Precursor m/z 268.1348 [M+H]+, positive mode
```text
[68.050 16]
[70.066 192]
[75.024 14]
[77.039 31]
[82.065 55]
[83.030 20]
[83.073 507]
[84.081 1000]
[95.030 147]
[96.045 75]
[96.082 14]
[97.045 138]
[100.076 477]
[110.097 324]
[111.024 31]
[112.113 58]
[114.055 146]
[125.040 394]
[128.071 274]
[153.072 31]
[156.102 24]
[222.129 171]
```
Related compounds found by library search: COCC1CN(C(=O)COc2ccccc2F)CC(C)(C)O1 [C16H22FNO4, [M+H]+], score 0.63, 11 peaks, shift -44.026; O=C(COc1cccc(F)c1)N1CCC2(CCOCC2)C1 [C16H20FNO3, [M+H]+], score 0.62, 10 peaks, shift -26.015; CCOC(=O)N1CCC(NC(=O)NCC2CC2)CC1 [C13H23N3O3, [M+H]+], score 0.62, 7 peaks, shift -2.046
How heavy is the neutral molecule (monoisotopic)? 267.1271
Chemical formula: C14H18FNO3
Which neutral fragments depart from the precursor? CH2O2 (formic acid (or H2O + CO)) to 222.129
What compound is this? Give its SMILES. O=C(O)C1CCCN1CCCOc1ccc(F)cc1
MS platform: Bruker timsTOF Pro 2
Which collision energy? 40 eV
Collision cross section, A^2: 160.6
